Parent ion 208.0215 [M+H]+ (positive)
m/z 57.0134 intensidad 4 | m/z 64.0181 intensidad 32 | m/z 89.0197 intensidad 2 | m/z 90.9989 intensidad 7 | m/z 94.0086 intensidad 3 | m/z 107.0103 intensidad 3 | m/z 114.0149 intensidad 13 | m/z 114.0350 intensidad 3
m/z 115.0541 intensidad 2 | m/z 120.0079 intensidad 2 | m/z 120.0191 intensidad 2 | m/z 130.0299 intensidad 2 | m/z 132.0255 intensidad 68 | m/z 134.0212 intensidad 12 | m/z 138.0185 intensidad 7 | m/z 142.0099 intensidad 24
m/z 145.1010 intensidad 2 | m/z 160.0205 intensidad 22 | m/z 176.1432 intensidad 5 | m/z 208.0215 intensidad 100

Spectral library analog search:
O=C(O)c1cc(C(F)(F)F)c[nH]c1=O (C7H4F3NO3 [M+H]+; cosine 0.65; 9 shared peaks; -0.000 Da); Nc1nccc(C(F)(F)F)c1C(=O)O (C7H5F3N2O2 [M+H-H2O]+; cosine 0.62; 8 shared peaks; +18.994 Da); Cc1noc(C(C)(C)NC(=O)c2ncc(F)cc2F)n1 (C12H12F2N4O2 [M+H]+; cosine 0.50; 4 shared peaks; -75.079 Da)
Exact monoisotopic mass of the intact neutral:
207.0143
Possible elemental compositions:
C13H5NS (-0.2 ppm), C7H4F3NO3 (-0.5 ppm), C5H9N3O2S2 (+2.9 ppm)
Which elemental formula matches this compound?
C7H4F3NO3
Which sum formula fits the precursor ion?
C7H5F3NO3+
Q: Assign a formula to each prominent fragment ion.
160.0205 C6H4F2NO2+; 142.0099 C6H2F2NO+; 64.0181 C4H2N+
Structure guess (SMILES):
O=c1[nH]c(C(F)(F)F)ccc1C(=O)O
Instrument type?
Orbitrap ID-X, MSn scans merged into one pseudo-MS2
CE:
NCE 20/40/60 merged
